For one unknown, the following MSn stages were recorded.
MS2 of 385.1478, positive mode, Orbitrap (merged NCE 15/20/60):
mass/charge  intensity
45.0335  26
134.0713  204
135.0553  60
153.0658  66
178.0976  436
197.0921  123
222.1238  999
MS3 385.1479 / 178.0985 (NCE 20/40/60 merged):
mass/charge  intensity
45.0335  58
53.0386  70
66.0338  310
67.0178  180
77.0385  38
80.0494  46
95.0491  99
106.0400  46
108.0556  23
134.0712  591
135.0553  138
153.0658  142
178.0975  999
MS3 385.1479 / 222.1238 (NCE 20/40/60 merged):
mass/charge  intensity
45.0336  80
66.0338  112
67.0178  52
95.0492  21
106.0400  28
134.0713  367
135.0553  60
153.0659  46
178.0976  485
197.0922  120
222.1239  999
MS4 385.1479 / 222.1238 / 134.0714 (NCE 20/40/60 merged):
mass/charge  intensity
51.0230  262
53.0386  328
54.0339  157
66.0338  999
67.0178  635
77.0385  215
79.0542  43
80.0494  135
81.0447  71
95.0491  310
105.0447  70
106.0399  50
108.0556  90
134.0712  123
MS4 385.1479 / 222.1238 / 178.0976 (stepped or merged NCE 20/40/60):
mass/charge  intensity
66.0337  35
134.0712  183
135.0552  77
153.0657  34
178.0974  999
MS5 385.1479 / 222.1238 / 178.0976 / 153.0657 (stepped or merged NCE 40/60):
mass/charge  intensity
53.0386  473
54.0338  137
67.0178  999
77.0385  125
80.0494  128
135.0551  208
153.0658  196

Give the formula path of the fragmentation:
C17H20F3N4O3+, minus C6H4F3NO gives C11H16N3O2+, minus C4H8O2 gives C7H8N3+
C17H20F3N4O3+, minus C6H4F3NO gives C11H16N3O2+, minus C2H4O gives C9H12N3O+
Precursor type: [M+H]+. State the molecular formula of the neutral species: C17H19F3N4O3. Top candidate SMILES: CC1Cc2c(C(=O)NCCOc3ncccc3C(F)(F)F)n[nH]c2C(C)O1.
